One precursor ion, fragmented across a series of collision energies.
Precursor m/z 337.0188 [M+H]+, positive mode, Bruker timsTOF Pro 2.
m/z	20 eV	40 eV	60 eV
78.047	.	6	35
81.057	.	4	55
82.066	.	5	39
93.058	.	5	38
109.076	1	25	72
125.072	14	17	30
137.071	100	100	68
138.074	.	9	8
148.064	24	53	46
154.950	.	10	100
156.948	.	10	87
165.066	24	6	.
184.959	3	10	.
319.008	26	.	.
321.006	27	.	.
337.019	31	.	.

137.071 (C7H9N2O+) is most intense at low collision energy but is overtaken by 154.950 (C6H4Br+) at high collision energy.
1. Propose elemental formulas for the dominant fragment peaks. 319.008 C14H12BrN2O2+, 184.959 C7H6BrO+, 165.066 C8H9N2O2+, 154.950 C6H4Br+, 148.064 C8H8N2O+, 137.071 C7H9N2O+, 125.072 C6H9N2O+, 109.076 C6H9N2+
2. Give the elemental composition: C14H13BrN2O3
3. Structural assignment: Cn1cccc(NC(=O)COc2ccc(Br)cc2)c1=O
